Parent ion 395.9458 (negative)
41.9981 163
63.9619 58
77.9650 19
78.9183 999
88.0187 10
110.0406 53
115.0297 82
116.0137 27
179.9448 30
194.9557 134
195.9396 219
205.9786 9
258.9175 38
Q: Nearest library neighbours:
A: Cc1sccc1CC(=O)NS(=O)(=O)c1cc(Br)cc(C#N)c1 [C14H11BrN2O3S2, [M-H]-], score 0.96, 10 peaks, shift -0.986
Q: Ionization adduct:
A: [M-H]-
Q: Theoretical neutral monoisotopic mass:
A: 396.9532
Q: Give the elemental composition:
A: C14H9BrFN3O3S
Q: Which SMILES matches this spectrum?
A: N#Cc1cc(Br)cc(S(=O)(=O)NC(=O)Cc2ccc(F)cn2)c1
Q: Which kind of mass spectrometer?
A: Orbitrap ID-X
Q: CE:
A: NCE 60%
